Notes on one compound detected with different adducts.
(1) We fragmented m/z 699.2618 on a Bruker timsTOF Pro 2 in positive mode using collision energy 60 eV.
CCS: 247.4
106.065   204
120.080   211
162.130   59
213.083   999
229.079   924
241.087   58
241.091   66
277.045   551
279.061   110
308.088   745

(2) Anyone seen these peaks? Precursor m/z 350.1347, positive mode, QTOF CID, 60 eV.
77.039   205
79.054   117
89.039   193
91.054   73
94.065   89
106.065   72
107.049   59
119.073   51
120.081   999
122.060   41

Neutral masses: 349.1273 from 699.2618 as [2M+H]+; 349.1274 from 350.1347 as [M+H]+.
Q: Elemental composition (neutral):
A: C14H21F2N3O3S
Q: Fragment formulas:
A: from the [2M+H]+ precursor, 308.088 C11H16F2N3O3S+; 277.045 C10H11F2N2O3S+; 213.083 C10H11F2N2O+; 106.065 C7H8N+
Q: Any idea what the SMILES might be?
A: C(NC(=O)NCC(F)F)c1ccc(S(=O)(=O)N(C)C(C)C)cc1
